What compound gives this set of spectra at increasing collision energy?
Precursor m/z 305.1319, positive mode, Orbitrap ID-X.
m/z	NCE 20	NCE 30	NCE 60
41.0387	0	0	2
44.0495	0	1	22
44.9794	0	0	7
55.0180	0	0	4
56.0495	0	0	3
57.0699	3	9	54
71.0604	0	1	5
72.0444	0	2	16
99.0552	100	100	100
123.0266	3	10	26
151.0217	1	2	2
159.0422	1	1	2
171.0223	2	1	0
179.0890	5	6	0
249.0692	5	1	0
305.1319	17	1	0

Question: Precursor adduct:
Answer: [M+H]+
Question: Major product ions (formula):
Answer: 123.0266 C7H7S+, 99.0552 C4H7N2O+, 57.0699 C4H9+
Question: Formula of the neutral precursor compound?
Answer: C16H20N2O2S
Question: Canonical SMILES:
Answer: Cc1cc(NC(=O)CSc2ccc(C(C)(C)C)cc2)no1
